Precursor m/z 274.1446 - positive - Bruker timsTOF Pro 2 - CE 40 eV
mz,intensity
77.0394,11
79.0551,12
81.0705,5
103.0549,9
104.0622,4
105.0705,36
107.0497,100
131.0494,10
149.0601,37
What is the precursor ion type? [M+H]+
Molecular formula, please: C16H19NO3
Report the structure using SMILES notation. O=C(O)Cc1ccc(CNC(=O)C2CC=CCC2)cc1
